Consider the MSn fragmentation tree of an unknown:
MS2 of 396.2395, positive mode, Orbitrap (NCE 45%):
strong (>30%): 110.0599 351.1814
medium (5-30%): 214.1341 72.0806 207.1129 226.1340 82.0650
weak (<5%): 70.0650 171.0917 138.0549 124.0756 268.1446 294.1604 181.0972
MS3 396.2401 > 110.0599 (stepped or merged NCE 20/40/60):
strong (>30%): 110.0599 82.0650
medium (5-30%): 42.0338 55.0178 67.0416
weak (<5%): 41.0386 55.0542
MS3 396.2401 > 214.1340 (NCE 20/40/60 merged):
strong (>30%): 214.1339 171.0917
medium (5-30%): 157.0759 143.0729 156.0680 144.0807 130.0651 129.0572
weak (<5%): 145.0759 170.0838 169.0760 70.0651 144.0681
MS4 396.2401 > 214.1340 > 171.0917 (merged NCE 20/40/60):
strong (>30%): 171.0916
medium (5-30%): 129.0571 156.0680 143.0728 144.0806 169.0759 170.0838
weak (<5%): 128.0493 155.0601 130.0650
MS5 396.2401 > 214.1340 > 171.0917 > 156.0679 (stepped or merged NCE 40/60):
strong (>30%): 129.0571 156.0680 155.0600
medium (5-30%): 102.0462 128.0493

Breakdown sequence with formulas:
C22H30N5O2+ -(C16H22N4O)-> C6H8NO+
C22H30N5O2+ -(C9H14N2O2)-> C13H16N3+ -(C2H5N)-> C11H11N2+ -(CH3)-> C10H8N2+
- What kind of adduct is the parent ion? [M+H]+
- Neutral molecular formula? C22H29N5O2
- Deduced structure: c1cc(N2CCN(C(=O)C3CC(=O)N(CCN(C)C)C3)CC2)c2ccccc2n1
